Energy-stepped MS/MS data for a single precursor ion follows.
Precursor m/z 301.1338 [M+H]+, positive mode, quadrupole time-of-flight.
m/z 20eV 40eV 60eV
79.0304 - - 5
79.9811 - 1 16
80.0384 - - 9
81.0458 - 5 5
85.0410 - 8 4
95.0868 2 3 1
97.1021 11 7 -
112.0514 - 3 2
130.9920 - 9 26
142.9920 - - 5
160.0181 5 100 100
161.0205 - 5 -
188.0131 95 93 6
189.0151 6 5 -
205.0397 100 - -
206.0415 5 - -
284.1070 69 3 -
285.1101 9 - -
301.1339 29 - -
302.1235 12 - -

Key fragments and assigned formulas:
284.1070 C12H18N3O3S+, 205.0397 C5H9N4O3S+, 188.0131 C5H6N3O3S+, 130.9920 C3H3N2O2S+, 97.1021 C7H13+, 79.9811 H2NO2S+
Predicted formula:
C12H20N4O3S
Which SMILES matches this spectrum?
NS(=O)(=O)c1cnn(CC(=O)NC2CCCCCC2)c1
